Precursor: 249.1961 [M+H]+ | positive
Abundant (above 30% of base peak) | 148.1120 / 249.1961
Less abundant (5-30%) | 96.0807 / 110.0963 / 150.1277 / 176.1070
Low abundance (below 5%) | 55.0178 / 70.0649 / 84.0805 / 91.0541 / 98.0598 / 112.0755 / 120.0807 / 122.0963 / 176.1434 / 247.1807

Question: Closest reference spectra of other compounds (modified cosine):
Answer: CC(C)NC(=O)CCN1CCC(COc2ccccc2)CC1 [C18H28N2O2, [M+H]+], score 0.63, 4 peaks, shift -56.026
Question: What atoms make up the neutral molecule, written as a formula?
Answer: C15H24N2O
Question: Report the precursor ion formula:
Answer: C15H25N2O+
Question: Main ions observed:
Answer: 176.1070 C11H14NO+; 150.1277 C10H16N+; 148.1120 C10H14N+; 120.0807 C8H10N+; 112.0755 C6H10NO+; 110.0963 C7H12N+; 96.0807 C6H10N+; 91.0541 C7H7+
Question: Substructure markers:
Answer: 84.0805 = tetrahydropyridinium (piperidine type)
Question: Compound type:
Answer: Lupin alkaloids / Matrine alkaloids
Question: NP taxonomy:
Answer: Alkaloids; Lysine alkaloids; Quinolizidine alkaloids
Question: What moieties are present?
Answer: lactam; tertiary amine; piperidine
Question: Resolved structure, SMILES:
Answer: O=C1CCCC2C3CCCN4CCCC(CN12)C34
Question: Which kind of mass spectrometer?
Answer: Orbitrap ID-X, MSn scans merged into one pseudo-MS2
Question: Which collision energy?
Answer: NCE 20/40/60/75 merged
